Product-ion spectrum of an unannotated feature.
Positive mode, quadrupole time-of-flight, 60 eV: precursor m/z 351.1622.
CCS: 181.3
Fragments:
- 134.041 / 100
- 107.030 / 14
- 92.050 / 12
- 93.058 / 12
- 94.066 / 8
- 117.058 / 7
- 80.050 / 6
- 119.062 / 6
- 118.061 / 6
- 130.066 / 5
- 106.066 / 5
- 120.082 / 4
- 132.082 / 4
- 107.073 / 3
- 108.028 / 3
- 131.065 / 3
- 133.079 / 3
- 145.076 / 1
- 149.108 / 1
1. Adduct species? [M+H]+
2. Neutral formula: C20H19FN4O
3. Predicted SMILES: C(#N)c1cc(CNC2CC(=O)N(C3CC3)C2c2cccnc2)ccc1F
